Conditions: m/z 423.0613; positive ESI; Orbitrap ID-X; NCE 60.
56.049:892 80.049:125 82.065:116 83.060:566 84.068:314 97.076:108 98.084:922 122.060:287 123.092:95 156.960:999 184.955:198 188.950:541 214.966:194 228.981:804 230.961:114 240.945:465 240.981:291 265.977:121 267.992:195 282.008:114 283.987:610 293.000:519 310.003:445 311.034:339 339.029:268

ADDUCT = [M+H]+
NEUTRAL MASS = 422.0549
FORMULA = C18H16Cl2N4O4
FRAGMENTS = 283.987 C12H8Cl2NO3+; 240.945 C10H3Cl2O3+; 98.084 C5H10N2+; 83.060 C4H7N2+; 56.049 C3H6N+
RDBE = 12
SMILES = Cc1nonc1CN1CCN(C(=O)c2cc(=O)c3cc(Cl)cc(Cl)c3o2)CC1
